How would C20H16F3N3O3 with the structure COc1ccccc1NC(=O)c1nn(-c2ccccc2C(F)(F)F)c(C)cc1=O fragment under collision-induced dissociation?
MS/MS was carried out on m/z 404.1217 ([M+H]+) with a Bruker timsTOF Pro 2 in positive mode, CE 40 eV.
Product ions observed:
mz	I
132.0448	21
159.0557	55
186.0532	34
199.0614	51
205.0581	42
212.0324	51
225.0642	46
227.0562	213
253.0590	1000
281.0543	60
386.1124	253
